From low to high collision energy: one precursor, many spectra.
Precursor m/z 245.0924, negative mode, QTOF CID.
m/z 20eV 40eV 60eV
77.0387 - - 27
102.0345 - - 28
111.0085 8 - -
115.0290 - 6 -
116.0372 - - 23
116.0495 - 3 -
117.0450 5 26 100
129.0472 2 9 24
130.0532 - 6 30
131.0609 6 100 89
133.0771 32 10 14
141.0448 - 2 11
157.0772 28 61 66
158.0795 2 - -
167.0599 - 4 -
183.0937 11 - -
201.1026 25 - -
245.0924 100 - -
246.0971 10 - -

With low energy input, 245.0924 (C13H13N2O3-) is the prominent product ion; with high energy input, 117.0450 (C7H5N2-) is.
adduct	[M-H]-
fragments	201.1026 C12H13N2O-; 183.0937 C12H11N2-; 157.0772 C10H9N2-; 141.0448 C9H5N2-; 133.0771 C8H9N2-; 131.0609 C8H7N2-; 130.0532 C8H6N2-; 129.0472 C8H5N2-
formula	C13H14N2O3
smiles	c1ccc2c(c1)N(C(=O)C1CC1C(=O)O)CCN2
name	rac-(1R,2R)-2-(1,2,3,4-tetrahydroquinoxaline-1-carbonyl)cyclopropane-1-carboxylic acid
